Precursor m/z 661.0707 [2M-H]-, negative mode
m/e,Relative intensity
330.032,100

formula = C12H14ClN3O4S
instrument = Bruker timsTOF Pro 2
collision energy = 20 eV
ccs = 237.9
